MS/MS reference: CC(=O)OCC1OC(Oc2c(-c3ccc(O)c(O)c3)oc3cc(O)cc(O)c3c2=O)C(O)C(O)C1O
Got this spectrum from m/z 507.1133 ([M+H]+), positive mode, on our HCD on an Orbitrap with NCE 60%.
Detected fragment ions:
m/z (Th): 53.0384,69.0332,81.0332,85.0280,97.0281,109.0281,137.0231,153.0181,165.0182,229.0498,257.0446,299.0555,303.0505
rel_int: 11,23,33,13,13,9,9,10,10,14,12,16,100
ion: C4H5+,C4H5O+,C5H5O+,C4H5O2+,C5H5O2+,C6H5O2+,C7H5O3+,C7H5O4+,C8H5O4+,-,C14H9O5+,C16H11O6+,C15H11O7+
